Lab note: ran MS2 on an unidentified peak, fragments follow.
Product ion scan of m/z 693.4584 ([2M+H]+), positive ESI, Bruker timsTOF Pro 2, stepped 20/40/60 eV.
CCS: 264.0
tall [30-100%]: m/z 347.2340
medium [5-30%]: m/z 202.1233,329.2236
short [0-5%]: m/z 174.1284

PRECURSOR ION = C40H61N4O6+
FORMULA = C20H30N2O3
GROUPS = amide; alcohol; secondary amine; benzene ring; piperidine
SMILES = CC(NCc1ccc(C(=O)N2CCCCC2)cc1)C1(O)CCOCC1
NAME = 4-[1-({[4-(piperidine-1-carbonyl)phenyl]methyl}amino)ethyl]oxan-4-ol
